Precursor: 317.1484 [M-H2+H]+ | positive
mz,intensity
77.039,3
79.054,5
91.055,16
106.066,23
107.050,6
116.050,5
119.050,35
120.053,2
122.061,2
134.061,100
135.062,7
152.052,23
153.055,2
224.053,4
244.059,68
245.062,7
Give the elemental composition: C17H22N2O4
Major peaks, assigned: 134.061 C8H8NO+, 119.050 C8H7O+, 107.050 C7H7O+, 106.066 C7H8N+, 91.055 C7H7+
Signature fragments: 91.055 = benzyl/tropylium, 77.039 = phenyl
In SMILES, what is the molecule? CCC1C(=O)NCCN1C(=O)CC1COc2cc(OC)ccc21
MS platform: Bruker timsTOF Pro 2
Which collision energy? 40 eV
CCS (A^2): 169.2
